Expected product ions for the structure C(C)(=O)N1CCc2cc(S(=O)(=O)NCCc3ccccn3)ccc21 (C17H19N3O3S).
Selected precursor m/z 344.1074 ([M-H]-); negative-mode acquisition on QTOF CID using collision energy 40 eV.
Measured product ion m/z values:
+++ (over 30%) at m/z 92.051; 239.050.
++ (5 to 30%) at m/z 92.054.
+ (up to 5%) at m/z 135.057; 224.039; 225.041.
Collision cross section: 185.4
